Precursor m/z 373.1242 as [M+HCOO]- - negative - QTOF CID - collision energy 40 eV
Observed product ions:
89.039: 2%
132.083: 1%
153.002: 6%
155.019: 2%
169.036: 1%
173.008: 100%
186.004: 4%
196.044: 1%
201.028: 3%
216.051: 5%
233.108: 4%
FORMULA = C15H21FN2O3S
SMILES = CC(NC(=O)NCC1CCC1)c1ccc(S(C)(=O)=O)c(F)c1
NAME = 3-(cyclobutylmethyl)-1-[1-(3-fluoro-4-methanesulfonylphenyl)ethyl]urea
